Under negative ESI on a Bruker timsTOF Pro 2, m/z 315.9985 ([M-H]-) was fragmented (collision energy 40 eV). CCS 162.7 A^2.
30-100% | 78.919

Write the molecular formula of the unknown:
C12H13BrFNO3
Fragment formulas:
78.919 Br-
Structure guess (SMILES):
CC(C)C(NC(=O)c1cc(F)ccc1Br)C(=O)O
